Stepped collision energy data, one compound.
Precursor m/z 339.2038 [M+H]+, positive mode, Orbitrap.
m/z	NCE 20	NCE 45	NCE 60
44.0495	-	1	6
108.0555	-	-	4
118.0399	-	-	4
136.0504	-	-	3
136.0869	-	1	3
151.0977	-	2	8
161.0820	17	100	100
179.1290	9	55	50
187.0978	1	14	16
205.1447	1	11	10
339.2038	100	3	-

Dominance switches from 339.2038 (C17H23N8+) to 161.0820 (C8H9N4+) across the collision energy range.
1. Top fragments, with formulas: 205.1447 C11H17N4+, 187.0978 C10H11N4+, 179.1290 C9H15N4+, 161.0820 C8H9N4+
2. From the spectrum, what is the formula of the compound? C17H22N8
3. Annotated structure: CCNc1cc(C)nc(N2CCN(c3ncnc4[nH]ccc34)CC2)n1
4. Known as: N-ethyl-6-methyl-2-(4-{7H-pyrrolo[2,3-d]pyrimidin-4-yl}piperazin-1-yl)pyrimidin-4-amine
